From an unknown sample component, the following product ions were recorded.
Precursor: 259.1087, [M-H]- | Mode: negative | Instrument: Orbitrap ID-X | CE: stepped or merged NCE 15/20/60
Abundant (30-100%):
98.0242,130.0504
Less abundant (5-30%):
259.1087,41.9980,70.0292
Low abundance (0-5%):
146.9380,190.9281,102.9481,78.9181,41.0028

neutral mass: 260.1161
formula: C14H16N2O3
smiles: COC(=O)C(Cc1c[nH]c2ccccc12)NC(C)=O
